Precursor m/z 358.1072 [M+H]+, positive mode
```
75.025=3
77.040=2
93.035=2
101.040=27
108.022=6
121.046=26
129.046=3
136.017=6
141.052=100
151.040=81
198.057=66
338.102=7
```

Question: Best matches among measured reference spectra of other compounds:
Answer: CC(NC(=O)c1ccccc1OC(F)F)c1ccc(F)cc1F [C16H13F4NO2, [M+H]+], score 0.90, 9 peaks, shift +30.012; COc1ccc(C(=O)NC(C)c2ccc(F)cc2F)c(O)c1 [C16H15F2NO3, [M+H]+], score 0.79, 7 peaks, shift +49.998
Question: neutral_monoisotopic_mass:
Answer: 357.0988
Question: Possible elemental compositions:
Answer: C17H15F4NO3 (+3.1 ppm), C15H20FN3O2S2 (+5.1 ppm), C13H22Cl2FN3O3 (-6.4 ppm); 101 CHNOPSFCl formulas within 10 ppm
Question: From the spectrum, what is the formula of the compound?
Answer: C17H15F4NO3
Question: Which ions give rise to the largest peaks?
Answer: 338.102 C17H15F3NO3+, 198.057 C9H9FNO3+, 151.040 C8H7O3+
Question: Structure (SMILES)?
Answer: COc1cccc(C(=O)NC(C)c2ccc(F)cc2F)c1OC(F)F
Question: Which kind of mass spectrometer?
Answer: Bruker timsTOF Pro 2
Question: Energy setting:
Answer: 20/40/60 eV combined
Question: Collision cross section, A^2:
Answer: 175.4
